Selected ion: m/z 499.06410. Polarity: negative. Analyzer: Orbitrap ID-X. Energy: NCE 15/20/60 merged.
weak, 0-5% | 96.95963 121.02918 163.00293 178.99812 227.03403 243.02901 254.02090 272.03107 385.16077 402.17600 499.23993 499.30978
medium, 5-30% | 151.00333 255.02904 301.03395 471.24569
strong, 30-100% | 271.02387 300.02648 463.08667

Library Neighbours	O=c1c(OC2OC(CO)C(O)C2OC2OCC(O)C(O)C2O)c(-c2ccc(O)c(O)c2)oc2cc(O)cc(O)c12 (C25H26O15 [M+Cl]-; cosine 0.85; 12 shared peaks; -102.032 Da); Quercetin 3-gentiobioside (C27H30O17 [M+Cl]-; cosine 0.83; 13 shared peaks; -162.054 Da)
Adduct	[M+Cl]-
Neutral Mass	464.0955
Formula	C21H20O12
Fragments	463.08667 C21H19O12-, 300.02648 C15H8O7-, 271.02387 C14H7O6-
Neutral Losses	ClH (hydrogen chloride) to 463.08667
Class	Phenylpropanoids and polyketides > Flavonoids > Flavonoid glycosides
Np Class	Shikimates and Phenylpropanoids > Flavonoids > Flavonols
Groups	phenol; alcohol; glycoside; benzene ring
Smiles	O=c1c(OC2OC(CO)C(O)C(O)C2O)c(-c2ccc(O)c(O)c2)oc2cc(O)cc(O)c12
